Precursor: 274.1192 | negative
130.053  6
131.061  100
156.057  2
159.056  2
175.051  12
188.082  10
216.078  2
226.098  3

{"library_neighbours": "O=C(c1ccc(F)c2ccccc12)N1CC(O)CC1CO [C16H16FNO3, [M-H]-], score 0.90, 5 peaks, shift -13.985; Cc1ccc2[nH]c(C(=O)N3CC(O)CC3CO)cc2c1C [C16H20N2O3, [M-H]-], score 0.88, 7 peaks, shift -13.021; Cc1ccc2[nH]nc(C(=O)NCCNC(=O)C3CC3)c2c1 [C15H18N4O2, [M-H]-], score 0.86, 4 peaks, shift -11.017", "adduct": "[M-H]-", "formula": "C14H17N3O3", "fragments": "226.098 C13H12N3O-, 188.082 C10H10N3O-, 131.061 C8H7N2-, 130.053 C8H6N2-", "smiles": "Cc1cc(C(=O)N2CC(O)CC2CO)c2n[nH]cc2c1", "instrument": "Bruker timsTOF Pro 2", "collision_energy": "40 eV", "ccs": "163.4"}
